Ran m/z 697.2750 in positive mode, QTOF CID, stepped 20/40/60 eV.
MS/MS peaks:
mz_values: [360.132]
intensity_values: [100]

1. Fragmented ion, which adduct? [2M+Na]+
2. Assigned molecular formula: C19H19N3O3
3. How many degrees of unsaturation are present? 12
